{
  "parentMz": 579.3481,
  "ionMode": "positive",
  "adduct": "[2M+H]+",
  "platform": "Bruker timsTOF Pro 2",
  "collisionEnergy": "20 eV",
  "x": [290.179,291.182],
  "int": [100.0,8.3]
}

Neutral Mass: 289.1712
Formula: C14H27NO3S
Precursor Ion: C28H55N2O6S2+
